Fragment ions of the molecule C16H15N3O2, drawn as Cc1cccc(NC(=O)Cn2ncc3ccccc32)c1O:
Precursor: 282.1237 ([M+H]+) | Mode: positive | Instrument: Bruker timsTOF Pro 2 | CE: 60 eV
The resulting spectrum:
- 77.0392 1000
- 91.0547 116
- 103.0548 265
- 104.0499 403
- 116.0502 65
- 117.0579 69
- 131.0609 460
- 146.0608 50
Ion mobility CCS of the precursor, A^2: 166.3
